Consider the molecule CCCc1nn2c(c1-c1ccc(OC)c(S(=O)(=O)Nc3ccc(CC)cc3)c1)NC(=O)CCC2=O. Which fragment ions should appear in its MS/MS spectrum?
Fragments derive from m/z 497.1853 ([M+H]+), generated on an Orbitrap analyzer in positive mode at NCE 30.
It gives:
tall (30-100%):
121.0881
medium (5-30%):
106.0647; 120.0803; 312.1342; 415.2128; 433.2227
short (0-5%):
136.0752; 314.1503
